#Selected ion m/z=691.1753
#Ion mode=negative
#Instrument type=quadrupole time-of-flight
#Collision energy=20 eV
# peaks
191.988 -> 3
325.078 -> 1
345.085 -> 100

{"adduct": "[2M-H]-", "neutral_mass": "346.0911", "formula": "C13H16F2N4O3S"}
